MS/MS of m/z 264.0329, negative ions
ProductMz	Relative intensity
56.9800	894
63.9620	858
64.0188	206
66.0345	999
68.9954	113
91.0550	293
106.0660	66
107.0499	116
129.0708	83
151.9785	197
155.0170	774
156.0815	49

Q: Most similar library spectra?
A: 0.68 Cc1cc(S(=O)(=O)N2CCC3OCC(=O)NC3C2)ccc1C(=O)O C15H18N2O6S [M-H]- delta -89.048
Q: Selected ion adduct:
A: [M-H]-
Q: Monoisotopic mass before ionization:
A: 265.0409
Q: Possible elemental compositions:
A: C9H9F2NO6 (+1.4 ppm), C6H14Cl2FN3O3 (+2.1 ppm), C12H11NO4S (-2.7 ppm); 12 CHNOPSFCl formulas within 5 ppm
Q: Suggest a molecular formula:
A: C12H11NO4S
Q: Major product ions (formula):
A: 155.0170 C7H7O2S-, 91.0550 C7H7-, 66.0345 C4H4N-, 64.0188 C4H2N-, 63.9620 O2S-
Q: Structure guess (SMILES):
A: Cc1ccc(S(=O)(=O)n2ccc(C(=O)O)c2)cc1
Q: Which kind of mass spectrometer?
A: Orbitrap ID-X
Q: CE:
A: 60% (normalized)
